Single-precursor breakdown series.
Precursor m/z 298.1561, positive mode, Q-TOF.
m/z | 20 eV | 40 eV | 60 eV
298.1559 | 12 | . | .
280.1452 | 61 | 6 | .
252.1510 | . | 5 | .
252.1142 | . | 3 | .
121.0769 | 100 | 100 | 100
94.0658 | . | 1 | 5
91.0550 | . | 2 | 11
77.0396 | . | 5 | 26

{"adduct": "[M+H]+", "formula": "C17H19N3O2", "smiles": "O=C(O)c1cccc2c1CCCN2Cc1cc2n(n1)CCC2"}
